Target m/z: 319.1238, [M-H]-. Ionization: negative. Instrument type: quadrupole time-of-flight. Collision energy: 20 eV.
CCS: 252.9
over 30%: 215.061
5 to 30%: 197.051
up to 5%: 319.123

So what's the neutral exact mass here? 320.1307
Neutral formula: C15H20N4O2S
Assigned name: N-[(5-cyclopropyl-4-methyl-4H-1,2,4-triazol-3-yl)methyl]-2-phenylethane-1-sulfonamide
Compound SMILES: Cn1c(CNS(=O)(=O)CCc2ccccc2)nnc1C1CC1
